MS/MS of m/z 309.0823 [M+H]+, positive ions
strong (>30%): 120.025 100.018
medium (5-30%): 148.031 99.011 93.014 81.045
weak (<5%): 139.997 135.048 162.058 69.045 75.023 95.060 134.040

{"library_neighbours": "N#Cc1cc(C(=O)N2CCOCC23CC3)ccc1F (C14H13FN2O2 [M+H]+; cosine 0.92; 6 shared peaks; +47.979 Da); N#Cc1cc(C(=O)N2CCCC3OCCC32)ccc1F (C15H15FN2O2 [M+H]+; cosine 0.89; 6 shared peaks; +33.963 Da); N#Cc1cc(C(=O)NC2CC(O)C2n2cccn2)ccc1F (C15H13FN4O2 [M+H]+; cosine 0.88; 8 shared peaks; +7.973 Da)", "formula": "C13H13FN4O2S", "fragments": "120.025 C7H3FN+, 100.018 C7H2N+, 93.014 C6H2F+", "smiles": "CN(CCn1cccn1)S(=O)(=O)c1cccc(F)c1C#N", "instrument": "Bruker timsTOF Pro 2", "collision_energy": "60 eV", "ccs": "159.3"}
